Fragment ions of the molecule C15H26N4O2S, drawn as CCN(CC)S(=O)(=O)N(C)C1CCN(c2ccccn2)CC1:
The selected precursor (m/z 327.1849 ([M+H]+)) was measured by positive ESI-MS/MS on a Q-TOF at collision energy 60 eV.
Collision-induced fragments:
78.0343;533 80.0501;46 107.0613;999 116.0505;42 117.0578;38 119.0614;79 131.0611;39 132.0692;58 133.0769;281 145.0775;75 159.0924;59 161.1074;37
Ion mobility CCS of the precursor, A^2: 170.6
